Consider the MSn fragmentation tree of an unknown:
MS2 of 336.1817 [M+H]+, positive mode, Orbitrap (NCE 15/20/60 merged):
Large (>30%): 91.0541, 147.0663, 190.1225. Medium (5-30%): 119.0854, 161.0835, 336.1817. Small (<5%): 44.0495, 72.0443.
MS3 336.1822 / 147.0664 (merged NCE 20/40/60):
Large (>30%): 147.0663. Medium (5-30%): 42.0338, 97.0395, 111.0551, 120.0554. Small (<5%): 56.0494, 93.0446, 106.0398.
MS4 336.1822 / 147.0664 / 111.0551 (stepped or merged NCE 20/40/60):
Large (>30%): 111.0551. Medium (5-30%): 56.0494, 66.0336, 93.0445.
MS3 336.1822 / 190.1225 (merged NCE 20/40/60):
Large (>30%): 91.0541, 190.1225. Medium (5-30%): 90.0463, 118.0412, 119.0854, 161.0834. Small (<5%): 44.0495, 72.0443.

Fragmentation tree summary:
C19H22N5O+, minus C12H15NO gives C7H7N4+
C19H22N5O+, minus C7H6N4 gives C12H16NO+
{"formula": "C19H21N5O", "smiles": "CCC(C(=O)NCCn1ccnc1-c1ncccn1)c1ccccc1"}
